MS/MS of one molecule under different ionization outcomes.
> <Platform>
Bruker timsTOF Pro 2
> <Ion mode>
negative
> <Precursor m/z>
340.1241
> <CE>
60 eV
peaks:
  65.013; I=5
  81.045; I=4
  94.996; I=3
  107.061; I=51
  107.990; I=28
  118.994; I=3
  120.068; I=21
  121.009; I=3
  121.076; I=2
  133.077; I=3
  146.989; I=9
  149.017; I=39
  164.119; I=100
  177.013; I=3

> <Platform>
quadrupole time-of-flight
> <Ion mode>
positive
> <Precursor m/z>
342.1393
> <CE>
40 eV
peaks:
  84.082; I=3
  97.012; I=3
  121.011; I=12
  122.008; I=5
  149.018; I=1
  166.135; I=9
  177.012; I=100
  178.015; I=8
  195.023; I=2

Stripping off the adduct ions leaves 341.1314 from 340.1241 as [M-H]-; 341.1320 from 342.1393 as [M+H]+.
{"formula": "C17H19N5OS", "fragments": "from the [M-H]- precursor, 164.119 C9H14N3-; 149.017 C7H5N2S-; 120.068 C7H8N2-; 107.061 C6H7N2-; 65.013 C3HN2-", "smiles": "c1(C2CCN(C(=O)c3cc(-c4cccs4)n[nH]3)CC2)c[nH]nc1C"}
